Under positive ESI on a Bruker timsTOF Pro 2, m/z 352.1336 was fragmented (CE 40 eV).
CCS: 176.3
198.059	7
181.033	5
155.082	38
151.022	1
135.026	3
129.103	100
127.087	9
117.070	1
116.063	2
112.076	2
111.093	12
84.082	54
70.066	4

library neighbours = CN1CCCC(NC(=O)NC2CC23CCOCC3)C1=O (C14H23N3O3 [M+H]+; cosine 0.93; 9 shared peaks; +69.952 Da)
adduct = [M+H]+
formula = C16H21N3O4S
fragments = 155.082 C7H11N2O2+; 129.103 C6H13N2O+; 84.082 C5H10N+
diagnostic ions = 84.082 = tetrahydropyridinium (piperidine type)
smiles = C1(=O)C(NC(=O)NCC2CS(=O)(=O)c3ccccc32)CCCN1C
